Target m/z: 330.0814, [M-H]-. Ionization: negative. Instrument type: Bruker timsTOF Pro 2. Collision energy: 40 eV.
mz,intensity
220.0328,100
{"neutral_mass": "331.0881", "formula": "C15H11F2N5O2", "groups": "amide, benzene ring, pyrazole, aryl fluoride", "smiles": "Cn1nc(C(=O)Nc2cc(-c3c(F)cccc3F)[nH]n2)ccc1=O"}
